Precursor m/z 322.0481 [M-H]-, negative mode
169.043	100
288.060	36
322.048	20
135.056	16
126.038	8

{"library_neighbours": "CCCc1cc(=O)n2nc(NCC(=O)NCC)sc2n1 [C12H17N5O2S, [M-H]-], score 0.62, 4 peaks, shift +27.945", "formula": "C14H14FN3OS2", "smiles": "Cc1sc(NC(=S)Nc2ccc(F)cc2)c(C(N)=O)c1C", "instrument": "Orbitrap ID-X", "collision_energy": "NCE 15"}
